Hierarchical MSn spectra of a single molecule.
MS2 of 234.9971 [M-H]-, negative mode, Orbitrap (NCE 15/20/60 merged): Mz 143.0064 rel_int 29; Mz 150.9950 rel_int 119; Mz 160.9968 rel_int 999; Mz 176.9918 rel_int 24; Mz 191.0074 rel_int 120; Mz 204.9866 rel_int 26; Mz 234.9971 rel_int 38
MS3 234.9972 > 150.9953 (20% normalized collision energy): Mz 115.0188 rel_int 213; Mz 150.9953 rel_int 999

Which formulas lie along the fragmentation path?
C9H6ClF2O3- -(CH2F2O2)-> C8H4ClO-
Which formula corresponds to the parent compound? C9H7ClF2O3
Structure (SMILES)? COc1ccc(Cl)cc1C(F)(F)C(=O)O
